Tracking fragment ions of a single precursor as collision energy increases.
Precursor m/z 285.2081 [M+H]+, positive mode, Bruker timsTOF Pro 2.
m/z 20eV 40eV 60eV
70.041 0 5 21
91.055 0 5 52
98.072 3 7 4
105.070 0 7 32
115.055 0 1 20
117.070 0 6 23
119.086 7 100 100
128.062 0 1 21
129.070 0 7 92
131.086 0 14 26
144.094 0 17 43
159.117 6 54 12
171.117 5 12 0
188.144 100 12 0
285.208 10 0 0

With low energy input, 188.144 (C13H18N+) is the prominent product ion; with high energy input, 119.086 (C9H11+) is.
Q: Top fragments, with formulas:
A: 188.144 C13H18N+, 171.117 C13H15+, 159.117 C12H15+, 144.094 C11H12+, 131.086 C10H11+, 129.070 C10H9+, 128.062 C10H8+, 119.086 C9H11+
Q: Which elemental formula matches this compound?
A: C17H24N4
Q: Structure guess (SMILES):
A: n1cnc(CN2CCCC2c2cc(C)ccc2C)n1CC
